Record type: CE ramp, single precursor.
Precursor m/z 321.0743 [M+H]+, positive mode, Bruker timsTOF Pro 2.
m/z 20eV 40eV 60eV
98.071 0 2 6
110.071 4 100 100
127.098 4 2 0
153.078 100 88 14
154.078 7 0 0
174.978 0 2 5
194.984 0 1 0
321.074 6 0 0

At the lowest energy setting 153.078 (C6H9N4O+) is the base peak; at the highest, 110.071 (C5H8N3+) is.
MolecularFormula: C10H11F3N6OS
Proposed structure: Cc1nnc(CNC(=O)Nc2nc(C(F)(F)F)cs2)n1C
